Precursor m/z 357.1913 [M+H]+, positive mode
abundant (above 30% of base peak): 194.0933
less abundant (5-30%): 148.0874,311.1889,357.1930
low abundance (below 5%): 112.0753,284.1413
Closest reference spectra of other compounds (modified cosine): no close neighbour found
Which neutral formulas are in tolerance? C19H24N4O3 (-2.3 ppm), C11H25FN6O6 (+5.8 ppm), C15H28N6S2 (+6.6 ppm); 52 CHNOPSFCl formulas within 10 ppm
MolecularFormula: C19H24N4O3
Anyone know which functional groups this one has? carboxylic acid; amide; benzene ring; pyrrolidine; pyrazole
Elucidated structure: C1CC(C(=O)N(CC)Cc2ccccc2)N(c2cnn(C)c2)C1C(=O)O
Instrument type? Bruker timsTOF Pro 2
Which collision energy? 20 eV
CCS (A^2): 181.7
